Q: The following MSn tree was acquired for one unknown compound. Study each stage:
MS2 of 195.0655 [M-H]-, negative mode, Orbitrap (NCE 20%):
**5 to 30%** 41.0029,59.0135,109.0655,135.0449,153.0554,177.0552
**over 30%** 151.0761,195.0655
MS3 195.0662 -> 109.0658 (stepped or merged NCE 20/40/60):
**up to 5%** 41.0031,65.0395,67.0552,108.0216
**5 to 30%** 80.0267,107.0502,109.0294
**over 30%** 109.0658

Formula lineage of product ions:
C10H11O4- -(C3H2O3)-> C7H9O-
1. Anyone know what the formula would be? C10H12O4
2. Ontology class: Organoheterocyclic compounds > Pyrans > Pyranones and derivatives
3. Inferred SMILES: Cc1oc(=O)ccc1CCCC(=O)O
